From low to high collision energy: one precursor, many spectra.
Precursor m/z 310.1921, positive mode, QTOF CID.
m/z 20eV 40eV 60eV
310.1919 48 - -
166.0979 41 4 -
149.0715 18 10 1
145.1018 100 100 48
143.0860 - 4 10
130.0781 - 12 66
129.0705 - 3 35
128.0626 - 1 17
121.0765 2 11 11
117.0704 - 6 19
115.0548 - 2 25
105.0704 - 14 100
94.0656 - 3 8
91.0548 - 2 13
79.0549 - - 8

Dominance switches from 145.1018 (C11H13+) to 105.0704 (C8H9+) across the collision energy range.
{"adduct": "[M+H]+", "fragments": "166.0979 C8H12N3O+; 149.0715 C8H9N2O+; 145.1018 C11H13+; 143.0860 C11H11+; 130.0781 C10H10+; 129.0705 C10H9+; 128.0626 C10H8+; 121.0765 C7H9N2+", "formula": "C19H23N3O", "smiles": "Cc1ccc2c(c1)C(NC(=O)C1CC1c1cnn(C)c1)CCC2"}
